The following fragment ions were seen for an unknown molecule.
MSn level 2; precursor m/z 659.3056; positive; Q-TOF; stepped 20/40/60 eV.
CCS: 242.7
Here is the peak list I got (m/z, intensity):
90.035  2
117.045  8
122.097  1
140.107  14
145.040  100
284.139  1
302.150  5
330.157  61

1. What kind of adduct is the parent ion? [2M+H]+
2. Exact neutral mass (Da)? 329.1488
3. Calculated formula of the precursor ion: C32H39N10O6+
4. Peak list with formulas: 330.157 C16H20N5O3+; 140.107 C8H14NO+
5. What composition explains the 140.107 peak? C8H14NO+
6. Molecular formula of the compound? C16H19N5O3
7. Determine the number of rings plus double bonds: 10
8. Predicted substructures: carboxylic acid, amide, benzene ring, piperidine
9. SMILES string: c1nnnn1-c1cccc(C(=O)N2CCCCC2CCC(=O)O)c1
